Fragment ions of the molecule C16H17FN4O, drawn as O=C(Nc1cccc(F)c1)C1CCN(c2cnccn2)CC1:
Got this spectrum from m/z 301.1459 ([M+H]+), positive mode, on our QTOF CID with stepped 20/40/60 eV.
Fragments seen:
81.045 / 7; 82.053 / 2; 82.066 / 8 "C5H8N+"; 108.056 / 17; 134.072 / 9; 162.103 / 21 "C9H12N3+"; 190.098 / 32 "C10H12N3O+"; 301.147 / 100 "C16H18FN4O+"
CCS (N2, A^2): 169.6
